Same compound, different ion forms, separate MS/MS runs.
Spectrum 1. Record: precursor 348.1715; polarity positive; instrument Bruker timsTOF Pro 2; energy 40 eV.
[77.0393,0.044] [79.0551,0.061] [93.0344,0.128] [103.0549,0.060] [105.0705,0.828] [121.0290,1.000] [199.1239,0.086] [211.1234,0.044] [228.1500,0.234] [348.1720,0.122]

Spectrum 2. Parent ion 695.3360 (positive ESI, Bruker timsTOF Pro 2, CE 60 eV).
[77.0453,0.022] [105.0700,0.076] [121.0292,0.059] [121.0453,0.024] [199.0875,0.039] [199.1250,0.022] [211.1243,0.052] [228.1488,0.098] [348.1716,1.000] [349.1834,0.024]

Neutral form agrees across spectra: 347.1642 from 348.1715 as [M+H]+, 347.1644 from 695.3360 as [2M+H]+.
formula: C21H21N3O2
fragments: from the [M+H]+ precursor, 228.1500 C14H18N3+; 199.1239 C13H15N2+; 121.0290 C7H5O2+; 105.0705 C8H9+; 93.0344 C6H5O+
smiles: O=C(c1cccc(O)c1)N1CCc2c(ncn2CCc2ccccc2)C1
name: 3-[1-(2-phenylethyl)-1H,4H,5H,6H,7H-imidazo[4,5-c]pyridine-5-carbonyl]phenol
